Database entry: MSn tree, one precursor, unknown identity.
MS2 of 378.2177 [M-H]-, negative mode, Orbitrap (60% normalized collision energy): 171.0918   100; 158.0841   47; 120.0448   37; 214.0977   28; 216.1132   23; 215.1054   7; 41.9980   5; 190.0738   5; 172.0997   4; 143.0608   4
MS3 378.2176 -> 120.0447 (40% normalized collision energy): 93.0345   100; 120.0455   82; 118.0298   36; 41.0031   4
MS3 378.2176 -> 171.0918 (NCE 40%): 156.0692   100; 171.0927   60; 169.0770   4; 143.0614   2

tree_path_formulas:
C23H28N3O2- -(C16H22N2O)-> C7H6NO-
C23H28N3O2- -(C12H17NO2)-> C11H11N2-
Which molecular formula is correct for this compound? C23H29N3O2
Identified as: N-[(4-BUTOXYPHENYL)METHYL]-3-(2-ETHYL-1H-1,3-BENZODIAZOL-5-YL)PROPANAMIDE
Enter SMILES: CCCCOc1ccc(CNC(=O)CCc2ccc3nc(CC)[nH]c3c2)cc1
